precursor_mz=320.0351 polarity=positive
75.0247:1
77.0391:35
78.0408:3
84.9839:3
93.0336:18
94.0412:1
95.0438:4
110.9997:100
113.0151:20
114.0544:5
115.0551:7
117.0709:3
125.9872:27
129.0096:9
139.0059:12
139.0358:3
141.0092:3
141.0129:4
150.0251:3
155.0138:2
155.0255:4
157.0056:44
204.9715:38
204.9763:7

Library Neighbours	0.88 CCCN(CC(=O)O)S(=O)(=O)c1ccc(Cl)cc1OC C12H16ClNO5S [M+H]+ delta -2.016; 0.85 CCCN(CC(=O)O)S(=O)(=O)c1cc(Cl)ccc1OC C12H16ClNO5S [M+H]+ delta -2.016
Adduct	[M+H]+
Formula	C12H14ClNO5S
Fragments	204.9715 C7H6ClO3S+, 141.0092 C7H6ClO+, 129.0096 C6H6ClO+, 114.0544 C5H8NO2+, 113.0151 C6H6Cl+, 110.9997 C6H4Cl+, 93.0336 C6H5O+, 77.0391 C6H5+
Smiles	C=CCN(CC(=O)O)S(=O)(=O)c1ccc(Cl)cc1OC
Instrument	Bruker timsTOF Pro 2
Collision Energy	40 eV
Ccs	185.9
